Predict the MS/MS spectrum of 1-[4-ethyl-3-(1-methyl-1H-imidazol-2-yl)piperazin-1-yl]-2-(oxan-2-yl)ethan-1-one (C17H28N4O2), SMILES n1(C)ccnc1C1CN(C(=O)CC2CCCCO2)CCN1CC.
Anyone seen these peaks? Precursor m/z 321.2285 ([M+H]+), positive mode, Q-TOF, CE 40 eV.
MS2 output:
# MAJOR [>30%]
83.060 [C4H7N2+], 112.100 [C6H12N2+], 113.108 [C6H13N2+], 239.176 [C13H23N2O2+]
# MODERATE [5-30%]
84.068 [C4H8N2+], 85.065 [C5H9O+], 111.092 [C6H11N2+], 127.076 [C7H11O2+], 155.118 [C8H15N2O+], 210.137 [C11H18N2O2+]
